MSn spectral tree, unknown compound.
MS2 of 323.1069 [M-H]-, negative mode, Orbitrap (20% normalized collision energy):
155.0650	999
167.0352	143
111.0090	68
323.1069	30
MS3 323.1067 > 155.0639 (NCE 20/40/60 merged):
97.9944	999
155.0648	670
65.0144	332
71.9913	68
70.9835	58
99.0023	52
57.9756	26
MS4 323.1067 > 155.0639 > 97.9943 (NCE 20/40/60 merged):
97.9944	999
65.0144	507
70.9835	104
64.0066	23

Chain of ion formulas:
C15H19N2O4S- -(C8H8O4)-> C7H11N2S- -(C4H9)-> C3H2N2S-
Top-ranked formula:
C15H20N2O4S
SMILES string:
CC(C)(C)c1csc(NC(=O)C2C3CCC(O3)C2C(=O)O)n1
